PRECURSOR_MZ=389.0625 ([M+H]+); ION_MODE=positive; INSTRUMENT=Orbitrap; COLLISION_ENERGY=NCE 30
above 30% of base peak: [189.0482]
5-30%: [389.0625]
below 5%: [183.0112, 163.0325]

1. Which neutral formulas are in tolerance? C18H16N2O4S2 (+0.2 ppm), C19H9FN6OS (+2.5 ppm), C17H12F4O6 (-4.6 ppm); 111 CHNOPSFCl formulas within 5 ppm
2. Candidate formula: C18H16N2O4S2
3. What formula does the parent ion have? C18H17N2O4S2+
4. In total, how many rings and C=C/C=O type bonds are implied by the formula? 12
5. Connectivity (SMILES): CS(=O)(=O)c1cccc(C(=O)OC2CN(c3nc4ccccc4s3)C2)c1
